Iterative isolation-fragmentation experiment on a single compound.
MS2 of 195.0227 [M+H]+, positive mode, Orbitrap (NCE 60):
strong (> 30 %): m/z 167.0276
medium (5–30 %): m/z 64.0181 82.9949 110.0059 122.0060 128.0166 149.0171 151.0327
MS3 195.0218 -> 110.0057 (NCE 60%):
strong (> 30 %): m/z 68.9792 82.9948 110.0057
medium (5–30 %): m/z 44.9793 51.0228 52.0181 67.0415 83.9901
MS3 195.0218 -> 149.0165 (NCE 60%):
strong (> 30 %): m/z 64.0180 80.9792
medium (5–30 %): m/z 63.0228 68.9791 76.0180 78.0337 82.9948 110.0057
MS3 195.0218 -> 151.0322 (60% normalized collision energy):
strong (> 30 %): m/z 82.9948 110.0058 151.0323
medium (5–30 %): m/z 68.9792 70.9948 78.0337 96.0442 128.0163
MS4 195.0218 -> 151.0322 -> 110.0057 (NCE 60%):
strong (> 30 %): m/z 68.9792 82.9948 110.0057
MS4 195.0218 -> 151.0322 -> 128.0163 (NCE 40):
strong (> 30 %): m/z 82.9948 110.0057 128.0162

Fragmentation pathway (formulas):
C8H7N2O2S+ -(CH2O2)-> C7H5N2S+
C8H7N2O2S+ -(CO2)-> C7H7N2S+ -(C2H3N)-> C5H4NS+
{"formula": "C8H6N2O2S", "smiles": "Cc1nsc2ncc(C(=O)O)cc12"}
